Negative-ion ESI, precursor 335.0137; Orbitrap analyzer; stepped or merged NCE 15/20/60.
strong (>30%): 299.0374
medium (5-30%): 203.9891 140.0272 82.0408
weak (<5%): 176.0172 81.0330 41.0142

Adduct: [M+Cl]-. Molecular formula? C11H13ClN4O2S. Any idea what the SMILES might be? Cc1ccc(Cl)cc1S(=O)(=O)NCCc1ncn[nH]1.
